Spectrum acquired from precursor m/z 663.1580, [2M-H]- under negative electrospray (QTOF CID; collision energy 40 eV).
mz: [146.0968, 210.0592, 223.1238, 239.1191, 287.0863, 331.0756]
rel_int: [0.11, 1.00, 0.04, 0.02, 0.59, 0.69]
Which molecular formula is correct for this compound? C16H16N2O4S
Precursor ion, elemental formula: C32H31N4O8S2-
Main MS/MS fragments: 331.0756 C16H15N2O4S-; 287.0863 C15H15N2O2S-; 210.0592 C10H12NO2S-; 146.0968 C10H12N-
Best-matching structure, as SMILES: CC1(C)CN(S(=O)(=O)c2cc(C(=O)O)ccn2)c2ccccc21
